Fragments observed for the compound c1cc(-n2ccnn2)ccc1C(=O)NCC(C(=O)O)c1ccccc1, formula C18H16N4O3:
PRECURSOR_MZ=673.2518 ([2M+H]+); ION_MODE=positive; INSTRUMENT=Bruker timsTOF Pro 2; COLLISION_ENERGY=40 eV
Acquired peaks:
144.044(0.15) C9H6NO+, 190.065(0.05), 291.126(0.08) C17H15N4O+, 337.130(1.00) C18H17N4O3+
Collision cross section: 260.1
